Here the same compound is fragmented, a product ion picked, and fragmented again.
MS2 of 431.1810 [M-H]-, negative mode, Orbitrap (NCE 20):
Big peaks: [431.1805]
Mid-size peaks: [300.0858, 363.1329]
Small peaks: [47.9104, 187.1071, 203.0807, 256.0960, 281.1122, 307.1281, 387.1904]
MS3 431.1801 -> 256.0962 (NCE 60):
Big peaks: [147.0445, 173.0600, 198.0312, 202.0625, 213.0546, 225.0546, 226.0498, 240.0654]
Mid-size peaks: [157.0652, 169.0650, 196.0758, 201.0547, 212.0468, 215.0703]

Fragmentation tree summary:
C22H27N2O7- -(C7H13NO4)-> C15H14NO3-
Which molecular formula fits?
C22H28N2O7
Chemical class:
Organic acids and derivatives / Carboxylic acids and derivatives
What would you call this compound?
EiM07-28458
Tentative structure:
Cc1c(CCC(=O)NCC(=O)NC(CC(C)C)C(=O)O)c(=O)oc2c(C)c(O)ccc12
